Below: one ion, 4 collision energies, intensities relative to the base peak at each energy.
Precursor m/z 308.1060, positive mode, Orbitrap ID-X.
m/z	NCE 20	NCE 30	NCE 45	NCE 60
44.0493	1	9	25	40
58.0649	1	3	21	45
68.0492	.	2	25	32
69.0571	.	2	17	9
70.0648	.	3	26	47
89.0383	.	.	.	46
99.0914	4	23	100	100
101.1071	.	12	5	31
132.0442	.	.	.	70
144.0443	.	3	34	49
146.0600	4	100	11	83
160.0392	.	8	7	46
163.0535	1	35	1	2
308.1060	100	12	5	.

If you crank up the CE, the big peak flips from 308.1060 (C14H18N3O3S+) to 99.0914 (C5H11N2+).
1. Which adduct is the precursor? [M+H]+
2. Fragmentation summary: 163.0535 C5H11N2O2S+, 146.0600 C9H8NO+, 144.0443 C9H6NO+, 101.1071 C5H13N2+, 99.0914 C5H11N2+, 70.0648 C4H8N+, 69.0571 C4H7N+, 68.0492 C4H6N+
3. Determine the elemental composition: C14H17N3O3S
4. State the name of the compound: Hydroxyfasudil
5. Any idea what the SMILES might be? c1(S(=O)(=O)N2CCCNCC2)cccc2c(=O)[nH]ccc12
